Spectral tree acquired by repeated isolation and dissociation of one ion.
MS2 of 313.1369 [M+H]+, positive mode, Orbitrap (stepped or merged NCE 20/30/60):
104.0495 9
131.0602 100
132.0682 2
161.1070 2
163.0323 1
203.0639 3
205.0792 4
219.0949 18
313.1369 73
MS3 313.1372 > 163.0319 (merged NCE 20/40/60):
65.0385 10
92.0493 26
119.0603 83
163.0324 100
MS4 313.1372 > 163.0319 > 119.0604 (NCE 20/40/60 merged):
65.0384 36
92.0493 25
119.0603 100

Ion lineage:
C18H21N2OS+ -(C10H14O)-> C8H7N2S+ -(CS)-> C7H7N2+
FORMULA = C18H20N2OS
SMILES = Cc1cccc(OCCCSCc2nc3ccccc3[nH]2)c1
